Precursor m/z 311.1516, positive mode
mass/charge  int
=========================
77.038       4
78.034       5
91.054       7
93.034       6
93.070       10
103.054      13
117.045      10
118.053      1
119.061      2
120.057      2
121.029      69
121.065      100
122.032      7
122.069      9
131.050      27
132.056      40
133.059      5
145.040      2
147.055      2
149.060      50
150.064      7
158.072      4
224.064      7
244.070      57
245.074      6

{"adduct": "[M+H]+", "neutral_mass": "310.1430", "formula": "C17H18N4O2", "smiles": "CCOc1ccccc1C(=O)N(C)Cc1nnc2ccccn12", "instrument": "Bruker timsTOF Pro 2", "collision_energy": "40 eV", "ccs": "171.2"}
